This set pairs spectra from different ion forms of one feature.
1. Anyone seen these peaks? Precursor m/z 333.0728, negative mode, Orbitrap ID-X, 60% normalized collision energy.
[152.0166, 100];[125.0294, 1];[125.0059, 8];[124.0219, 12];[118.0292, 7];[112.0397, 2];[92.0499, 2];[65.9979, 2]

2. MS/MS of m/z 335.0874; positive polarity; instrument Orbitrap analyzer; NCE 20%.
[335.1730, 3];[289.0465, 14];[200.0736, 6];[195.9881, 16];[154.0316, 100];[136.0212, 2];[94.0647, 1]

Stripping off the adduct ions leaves 334.0801 from 333.0728 as [M-H]-, 334.0801 from 335.0874 as [M+H]+.
What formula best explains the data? C16H18N2O2S2
Which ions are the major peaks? from the [M+H]+ precursor, 289.0465 C14H13N2OS2+; 200.0736 C9H14NO2S+; 195.9881 C8H6NOS2+; 154.0316 C7H8NOS+
Predicted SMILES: CCOC(=O)c1c(NC(=S)Nc2ccccc2)sc(C)c1C
